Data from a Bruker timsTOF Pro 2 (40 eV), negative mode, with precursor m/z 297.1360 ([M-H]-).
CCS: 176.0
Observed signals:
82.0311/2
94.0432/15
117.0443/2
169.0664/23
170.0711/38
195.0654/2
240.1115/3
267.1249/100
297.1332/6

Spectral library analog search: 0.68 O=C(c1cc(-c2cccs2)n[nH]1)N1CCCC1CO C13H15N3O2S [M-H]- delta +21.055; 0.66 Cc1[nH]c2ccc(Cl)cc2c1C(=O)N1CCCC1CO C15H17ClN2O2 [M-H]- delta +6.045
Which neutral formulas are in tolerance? C16H18N4O2 (+1.0 ppm), C16H26OS2 (+2.6 ppm), C10H20F2N4O4 (-6.7 ppm); 27 CHNOPSFCl formulas within 10 ppm
Elemental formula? C16H18N4O2
Structural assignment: c1ccnc(Nc2cccc(C(=O)NCC3(C)COC3)c2)n1
Common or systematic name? N-[(3-methyloxetan-3-yl)methyl]-3-[(pyrimidin-2-yl)amino]benzamide
